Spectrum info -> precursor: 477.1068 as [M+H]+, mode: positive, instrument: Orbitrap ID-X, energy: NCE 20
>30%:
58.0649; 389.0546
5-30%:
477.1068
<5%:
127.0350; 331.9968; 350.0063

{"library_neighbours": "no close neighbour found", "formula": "C18H22F2N4O5S2", "groups": "alcohol, sulfonamide, thioether, benzene ring, pyrimidine, aryl fluoride", "smiles": "CC(Oc1cc(NS(=O)(=O)N2CCC2)nc(SCc2cccc(F)c2F)n1)C(O)CO"}
